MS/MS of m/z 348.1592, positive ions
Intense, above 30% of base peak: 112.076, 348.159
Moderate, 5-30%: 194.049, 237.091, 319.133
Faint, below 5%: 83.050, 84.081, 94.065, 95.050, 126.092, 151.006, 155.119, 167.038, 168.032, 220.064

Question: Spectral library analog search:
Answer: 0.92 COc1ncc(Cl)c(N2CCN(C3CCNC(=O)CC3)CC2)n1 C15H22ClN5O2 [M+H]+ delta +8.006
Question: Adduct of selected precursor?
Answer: [M+H]+
Question: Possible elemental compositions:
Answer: C17H22ClN5O (+1.8 ppm), C12H27F2N3O2S2 (+1.9 ppm), C11H26FN3O6S (-2.0 ppm), C9H20F3N7O4 (-2.8 ppm), C16H26ClNO5 (+5.7 ppm); 59 CHNOPSFCl formulas within 10 ppm
Question: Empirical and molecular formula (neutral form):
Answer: C17H22ClN5O
Question: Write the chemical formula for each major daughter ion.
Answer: 237.091 C11H14ClN4+; 194.049 C9H9ClN3+; 112.076 C6H10NO+
Question: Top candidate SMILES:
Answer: Cc1nc(N2CCN(C3CCNC(=O)CC3)CC2)c(Cl)cc1C#N
Question: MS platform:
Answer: Bruker timsTOF Pro 2
Question: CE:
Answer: stepped 20/40/60 eV
Question: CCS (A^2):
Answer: 185.4
